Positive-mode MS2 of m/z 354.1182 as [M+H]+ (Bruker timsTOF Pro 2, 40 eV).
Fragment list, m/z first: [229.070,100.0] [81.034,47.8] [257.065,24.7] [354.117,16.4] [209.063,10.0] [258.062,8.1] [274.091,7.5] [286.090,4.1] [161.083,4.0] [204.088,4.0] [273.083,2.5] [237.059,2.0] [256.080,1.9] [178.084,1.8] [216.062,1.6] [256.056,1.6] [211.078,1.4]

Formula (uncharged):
C15H14F3N5O2
Identify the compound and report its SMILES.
Cc1nc2nc(C(F)(F)F)nn2c(C)c1CC(=O)NCc1ccco1
